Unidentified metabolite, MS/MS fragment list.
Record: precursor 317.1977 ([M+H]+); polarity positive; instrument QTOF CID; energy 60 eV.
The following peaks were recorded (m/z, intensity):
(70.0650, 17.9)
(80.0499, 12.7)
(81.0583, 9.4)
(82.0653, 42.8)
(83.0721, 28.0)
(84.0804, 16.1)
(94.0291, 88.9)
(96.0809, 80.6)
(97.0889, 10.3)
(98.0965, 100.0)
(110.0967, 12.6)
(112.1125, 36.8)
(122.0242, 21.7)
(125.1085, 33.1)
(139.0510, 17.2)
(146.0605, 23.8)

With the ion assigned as [M+H]+, the free molecule has mass 317.1977 - 1.0073 = 316.1904.
Accurate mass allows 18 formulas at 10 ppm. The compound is C17H24N4O2 (+1.6 ppm, 8 rings plus double bonds).
Going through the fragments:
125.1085 C7H13N2+, loss of C10H12N2O2
112.1125 C7H14N+, loss of C10H11N3O2
98.0965 C6H12N+, loss of C11H13N3O2
96.0809 C6H10N+, loss of C11H15N3O2
94.0291 C5H4NO+, loss of C12H21N3O
83.0721 C5H9N+, loss of C12H16N3O2
82.0653 C5H8N+, loss of C12H17N3O2
Pieces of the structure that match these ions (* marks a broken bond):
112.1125 *CCN1CCC(*)CC1
98.0965 *CCC(C)(C)C#N
96.0809 *CCC(C)(C)C#N
94.0291 *Oc1ccnc(*)c1
Our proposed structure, CC(C)(C#N)CCN1CCC(Oc2ccnc(C(N)=O)c2)CC1, matches the formula C17H24N4O2.
